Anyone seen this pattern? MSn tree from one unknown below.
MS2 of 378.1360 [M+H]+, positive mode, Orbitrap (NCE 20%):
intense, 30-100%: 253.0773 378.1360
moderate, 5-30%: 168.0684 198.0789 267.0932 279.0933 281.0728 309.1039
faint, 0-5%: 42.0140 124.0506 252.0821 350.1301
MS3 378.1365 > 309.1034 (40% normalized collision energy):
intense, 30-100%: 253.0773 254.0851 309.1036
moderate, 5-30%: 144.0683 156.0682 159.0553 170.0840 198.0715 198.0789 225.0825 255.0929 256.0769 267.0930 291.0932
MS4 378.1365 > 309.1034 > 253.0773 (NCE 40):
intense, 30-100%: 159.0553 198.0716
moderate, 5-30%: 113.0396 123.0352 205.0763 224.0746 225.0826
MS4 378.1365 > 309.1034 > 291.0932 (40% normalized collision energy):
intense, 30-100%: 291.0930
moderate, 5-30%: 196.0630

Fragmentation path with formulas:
C20H17FN5O2+ -(C2H3N3)-> C18H14FN2O2+ -(C3H4O)-> C15H10FN2O+
C20H17FN5O2+ -(C2H3N3)-> C18H14FN2O2+ -(H2O)-> C18H12FN2O+
- MolecularFormula: C20H16FN5O2
- Identify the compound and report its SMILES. O=C(CCn1ccnn1)Nc1ccc(Oc2ccc(F)cc2)c2ccncc12
- Compound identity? N-[5-(4-fluorophenoxy)isoquinolin-8-yl]-3-(1H-1,2,3-triazol-1-yl)propanamide
